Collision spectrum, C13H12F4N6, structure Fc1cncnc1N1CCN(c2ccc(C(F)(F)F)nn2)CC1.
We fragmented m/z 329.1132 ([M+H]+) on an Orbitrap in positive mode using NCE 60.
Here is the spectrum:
<ms2>
  <p peak_mz="68.9942" y="4" label="CF3+"/>
  <p peak_mz="91.0537" y="2"/>
  <p peak_mz="113.0505" y="9"/>
  <p peak_mz="132.0551" y="3" label="C7H6N3+"/>
  <p peak_mz="140.0615" y="17" label="C6H7FN3+"/>
  <p peak_mz="163.0474" y="4"/>
  <p peak_mz="164.0427" y="5" label="C5H5F3N3+"/>
  <p peak_mz="188.0427" y="5" label="C7H5F3N3+"/>
  <p peak_mz="189.0630" y="3" label="C8H8F3N2+"/>
  <p peak_mz="190.0583" y="22" label="C7H7F3N3+"/>
  <p peak_mz="192.0376" y="4" label="C9H4F2N3+"/>
  <p peak_mz="199.0473" y="2" label="C9H6F3N2+"/>
  <p peak_mz="216.0741" y="100" label="C9H9F3N3+"/>
</ms2>
